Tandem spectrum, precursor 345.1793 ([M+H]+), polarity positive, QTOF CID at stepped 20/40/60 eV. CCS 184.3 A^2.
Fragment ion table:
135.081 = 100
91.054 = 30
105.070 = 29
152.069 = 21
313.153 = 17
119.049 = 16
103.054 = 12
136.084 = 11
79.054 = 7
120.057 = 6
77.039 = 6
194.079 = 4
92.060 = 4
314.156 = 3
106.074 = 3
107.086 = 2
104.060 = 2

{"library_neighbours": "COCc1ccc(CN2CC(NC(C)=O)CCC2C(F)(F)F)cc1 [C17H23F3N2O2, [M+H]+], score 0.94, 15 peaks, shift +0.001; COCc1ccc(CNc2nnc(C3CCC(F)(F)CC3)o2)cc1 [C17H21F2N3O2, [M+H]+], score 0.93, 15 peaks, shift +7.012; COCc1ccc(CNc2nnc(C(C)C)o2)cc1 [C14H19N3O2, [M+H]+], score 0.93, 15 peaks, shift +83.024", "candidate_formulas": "C12H21FN8O3 (-0.1 ppm), C14H25ClN6O2 (-2.1 ppm), C17H23F3N2O2 (+2.5 ppm), C10H20F4N8O (+7.0 ppm), C9H25FN8O3S (-9.9 ppm); 51 CHNOPSFCl formulas within 10 ppm", "formula": "C17H23F3N2O2", "smiles": "c1cc(COC)ccc1CNC1CCC(C(F)(F)F)N(C(C)=O)C1"}
